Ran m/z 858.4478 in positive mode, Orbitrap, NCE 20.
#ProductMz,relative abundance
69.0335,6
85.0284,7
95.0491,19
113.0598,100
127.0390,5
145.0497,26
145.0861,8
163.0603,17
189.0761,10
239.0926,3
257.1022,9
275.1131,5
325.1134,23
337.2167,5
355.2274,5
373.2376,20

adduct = [M+NH4]+
formula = C42H64O17
smiles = COC1CC(OC2CCC3(C)C(=CCC4C3CCC3(C)C(C5=CC(=O)OC5)CCC43O)C2)OC(C)C1OC1OC(COC2OC(CO)C(O)C(O)C2O)C(O)C(O)C1O
